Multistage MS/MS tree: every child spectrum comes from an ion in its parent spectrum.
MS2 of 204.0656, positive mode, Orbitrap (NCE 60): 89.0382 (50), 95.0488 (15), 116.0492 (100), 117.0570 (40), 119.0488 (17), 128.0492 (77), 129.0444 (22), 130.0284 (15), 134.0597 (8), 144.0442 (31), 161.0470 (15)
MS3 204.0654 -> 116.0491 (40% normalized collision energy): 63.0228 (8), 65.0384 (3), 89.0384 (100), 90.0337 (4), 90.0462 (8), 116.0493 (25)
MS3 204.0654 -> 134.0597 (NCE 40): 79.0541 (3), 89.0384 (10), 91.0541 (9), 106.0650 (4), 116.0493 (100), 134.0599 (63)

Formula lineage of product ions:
C11H10NO3+ -(C3H4O3)-> C8H6N+
1. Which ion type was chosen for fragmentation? [M+H]+
2. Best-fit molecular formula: C11H9NO3
3. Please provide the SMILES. c12ccccc1c(C(=O)O)cc(OC)n2
4. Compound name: 2-methoxyquinoline-4-carboxylic acid
